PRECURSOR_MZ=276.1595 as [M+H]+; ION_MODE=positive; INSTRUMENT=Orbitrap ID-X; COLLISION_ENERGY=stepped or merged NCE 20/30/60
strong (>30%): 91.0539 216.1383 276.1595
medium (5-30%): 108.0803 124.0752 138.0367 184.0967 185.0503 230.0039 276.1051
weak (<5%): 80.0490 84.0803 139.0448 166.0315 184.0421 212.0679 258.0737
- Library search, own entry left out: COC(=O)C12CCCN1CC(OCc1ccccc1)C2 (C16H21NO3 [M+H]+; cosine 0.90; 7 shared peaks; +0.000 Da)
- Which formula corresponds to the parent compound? C13H22FNO4
- Identify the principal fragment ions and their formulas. 216.1383 C11H19FNO2+, 184.0967 C9H14NO3+, 124.0752 C7H10NO+, 108.0803 C7H10N+, 84.0803 C5H10N+
- What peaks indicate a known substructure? 84.0803 = tetrahydropyridinium (piperidine type)
- Any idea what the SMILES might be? CCOC(=O)C1CC(F)CN(C(=O)OC(C)(C)C)C1
- What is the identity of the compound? 1-TERT-BUTYL 3-ETHYL 5-FLUOROPIPERIDINE-1,3-DICARBOXYLATE
